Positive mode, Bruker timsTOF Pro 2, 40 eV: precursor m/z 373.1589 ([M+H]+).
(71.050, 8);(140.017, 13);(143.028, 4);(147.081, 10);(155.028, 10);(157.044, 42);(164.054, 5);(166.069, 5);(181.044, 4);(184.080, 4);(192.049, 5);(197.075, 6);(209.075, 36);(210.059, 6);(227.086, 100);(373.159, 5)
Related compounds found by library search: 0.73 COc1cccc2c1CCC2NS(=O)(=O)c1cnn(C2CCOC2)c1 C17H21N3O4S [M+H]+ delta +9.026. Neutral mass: 372.1508. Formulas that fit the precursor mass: C20H24N2O3S (+2.3 ppm), C10H22F2N8O3S (+3.4 ppm), C15H31Cl2N2O2P (+4.3 ppm), C11H21N10O3P (-5.2 ppm); 94 CHNOPSFCl formulas within 10 ppm. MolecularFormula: C20H24N2O3S. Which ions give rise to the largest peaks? 210.059 C10H12NO2S+; 209.075 C10H13N2OS+; 197.075 C9H13N2OS+; 157.044 C6H9N2OS+; 155.028 C6H7N2OS+; 147.081 C10H11O+; 140.017 C6H6NOS+; 71.050 C4H7O+. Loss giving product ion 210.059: C10H13NO. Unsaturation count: 10. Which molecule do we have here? 4-methyl-N-[(4R)-8-methyl-3,4-dihydro-2H-1-benzopyran-4-yl]-2-(oxan-3-yl)-1,3-thiazole-5-carboxamide. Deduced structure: Cc1cccc2c1OCCC2NC(=O)c1sc(C2CCCOC2)nc1C.
